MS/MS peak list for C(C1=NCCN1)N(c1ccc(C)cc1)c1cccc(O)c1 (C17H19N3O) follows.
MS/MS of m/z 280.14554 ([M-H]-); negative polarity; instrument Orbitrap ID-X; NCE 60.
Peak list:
# Ion m/z | relative abundance
196.07605 | 100
195.06856 | 7
133.04004 | 47
132.04486 | 9
120.04487 | 17
92.01349 | 13
65.01389 | 11
